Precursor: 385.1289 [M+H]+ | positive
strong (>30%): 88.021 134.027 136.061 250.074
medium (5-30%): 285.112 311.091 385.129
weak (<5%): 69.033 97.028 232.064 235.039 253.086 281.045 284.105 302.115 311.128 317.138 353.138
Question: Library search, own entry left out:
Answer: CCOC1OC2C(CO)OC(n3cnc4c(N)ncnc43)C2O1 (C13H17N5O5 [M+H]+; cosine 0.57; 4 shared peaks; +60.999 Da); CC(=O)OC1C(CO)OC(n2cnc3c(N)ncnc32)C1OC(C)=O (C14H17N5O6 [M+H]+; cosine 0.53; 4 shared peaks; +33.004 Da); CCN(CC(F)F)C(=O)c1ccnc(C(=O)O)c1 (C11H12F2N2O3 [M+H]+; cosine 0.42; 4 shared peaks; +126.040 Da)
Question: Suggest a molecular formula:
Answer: C14H20N6O5S
Question: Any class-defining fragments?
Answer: 136.061 = protonated adenine
Question: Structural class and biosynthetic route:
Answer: Carbohydrates > Nucleosides
Question: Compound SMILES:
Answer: Nc1ncnc2c1ncn2C1OC(CSCCC(N)C(=O)O)C(O)C1O
Question: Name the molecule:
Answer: S-adenosylhomocysteine
Question: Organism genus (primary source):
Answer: Homo
Question: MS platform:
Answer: Orbitrap ID-X
Question: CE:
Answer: stepped or merged NCE 15/20/60
